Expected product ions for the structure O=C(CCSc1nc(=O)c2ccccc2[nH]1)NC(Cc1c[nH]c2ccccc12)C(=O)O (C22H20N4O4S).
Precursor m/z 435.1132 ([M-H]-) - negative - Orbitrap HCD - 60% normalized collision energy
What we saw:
30-100%: 41.9979 [CNO-], 72.9746, 74.0240 [C2H4NO2-], 116.0496 [C8H6N-], 157.0759, 159.0551, 189.0113 [C9H5N2OS-] | 5-30%: 203.0269 [C10H7N2OS-]
